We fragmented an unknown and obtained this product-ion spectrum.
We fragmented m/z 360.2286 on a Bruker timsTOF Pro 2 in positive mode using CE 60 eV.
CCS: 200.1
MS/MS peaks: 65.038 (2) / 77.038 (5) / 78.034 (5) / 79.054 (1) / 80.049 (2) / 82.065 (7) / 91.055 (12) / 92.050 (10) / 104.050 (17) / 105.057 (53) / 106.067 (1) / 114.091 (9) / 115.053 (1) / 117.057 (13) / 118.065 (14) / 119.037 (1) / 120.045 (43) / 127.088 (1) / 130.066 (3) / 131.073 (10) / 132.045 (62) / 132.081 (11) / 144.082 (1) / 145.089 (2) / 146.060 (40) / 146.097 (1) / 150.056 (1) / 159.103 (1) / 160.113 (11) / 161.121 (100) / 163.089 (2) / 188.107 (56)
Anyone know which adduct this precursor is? [M+H]+. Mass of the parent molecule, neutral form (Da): 359.2209. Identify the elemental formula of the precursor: C20H30N3O3+. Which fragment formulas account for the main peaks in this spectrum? 188.107 C12H14NO+; 161.121 C11H15N+; 132.045 C8H6NO+. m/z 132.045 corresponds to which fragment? C8H6NO+. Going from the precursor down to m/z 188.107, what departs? C8H16N2O2. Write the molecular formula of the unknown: C20H29N3O3. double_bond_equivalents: 8. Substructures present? amide; methoxy; aniline nitrogen; benzene ring; piperidine; pyrrolidine. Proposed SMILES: CNC(=O)C1(COC)CCCN1C(=O)c1ccc(N2CCCCC2)cc1. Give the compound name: 2-(methoxymethyl)-N-methyl-1-[4-(piperidin-1-yl)benzoyl]pyrrolidine-2-carboxamide.
